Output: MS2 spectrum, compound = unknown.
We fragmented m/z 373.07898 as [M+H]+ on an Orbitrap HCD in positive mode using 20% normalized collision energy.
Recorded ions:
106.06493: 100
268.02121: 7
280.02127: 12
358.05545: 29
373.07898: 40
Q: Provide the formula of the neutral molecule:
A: C17H16N4O2S2
Q: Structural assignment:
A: n1cc2c3sc([S+](C)[O-])cc3n(C)c2c(=O)n1Cc1cccc(N)c1
